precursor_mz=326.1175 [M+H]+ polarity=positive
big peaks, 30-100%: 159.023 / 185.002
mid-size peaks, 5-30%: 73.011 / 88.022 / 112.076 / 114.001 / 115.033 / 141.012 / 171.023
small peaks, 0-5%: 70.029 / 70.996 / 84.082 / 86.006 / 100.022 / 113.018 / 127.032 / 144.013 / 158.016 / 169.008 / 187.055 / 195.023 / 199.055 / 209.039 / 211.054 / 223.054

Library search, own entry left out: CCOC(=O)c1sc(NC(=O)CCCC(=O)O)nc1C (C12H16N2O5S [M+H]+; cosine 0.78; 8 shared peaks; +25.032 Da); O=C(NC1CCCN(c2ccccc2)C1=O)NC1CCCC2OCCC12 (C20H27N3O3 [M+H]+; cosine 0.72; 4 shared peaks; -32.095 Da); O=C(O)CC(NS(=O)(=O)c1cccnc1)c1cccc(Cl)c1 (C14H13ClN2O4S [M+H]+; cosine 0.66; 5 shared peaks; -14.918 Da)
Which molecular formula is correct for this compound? C14H19N3O4S
From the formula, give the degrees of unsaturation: 7
Compound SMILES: CCOC(=O)c1sc(NC(=O)C2(C)CCC(=O)NC2)nc1C
Which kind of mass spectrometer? Bruker timsTOF Pro 2
Collision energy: 60 eV
CCS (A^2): 179.6
